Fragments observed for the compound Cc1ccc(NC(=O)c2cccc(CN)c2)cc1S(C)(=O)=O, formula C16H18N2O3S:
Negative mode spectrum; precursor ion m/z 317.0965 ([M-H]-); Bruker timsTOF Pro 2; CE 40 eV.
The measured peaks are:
M/Z: 238.1109, 237.1035, 209.0843, 317.0963, 104.0511, 210.0229
RA: 100, 49, 17, 15, 11, 4
annotation: C15H14N2O-, C15H13N2O-, C14H11NO-, C16H17N2O3S-, C7H6N-, C9H8NO3S-
